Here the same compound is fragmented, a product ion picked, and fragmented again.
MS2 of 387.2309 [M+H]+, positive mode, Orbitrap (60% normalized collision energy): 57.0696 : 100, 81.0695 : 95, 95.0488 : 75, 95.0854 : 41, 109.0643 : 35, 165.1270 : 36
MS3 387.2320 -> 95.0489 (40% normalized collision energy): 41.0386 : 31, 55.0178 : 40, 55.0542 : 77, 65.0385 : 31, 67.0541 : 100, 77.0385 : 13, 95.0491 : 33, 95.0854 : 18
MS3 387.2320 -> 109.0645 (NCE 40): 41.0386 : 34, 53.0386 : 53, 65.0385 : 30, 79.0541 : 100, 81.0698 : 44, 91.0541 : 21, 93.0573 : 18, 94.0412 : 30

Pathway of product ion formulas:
C19H35N2O4S+ -(C13H28N2O3S)-> C6H7O+
C19H35N2O4S+ -(C12H26N2O3S)-> C7H9O+
Molecular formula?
C19H34N2O4S
Molecular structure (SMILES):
CC(C)(C)CCC1(O)CC(C(=O)N2CCOC3(CCS(=N)(=O)CC3)C2)C1
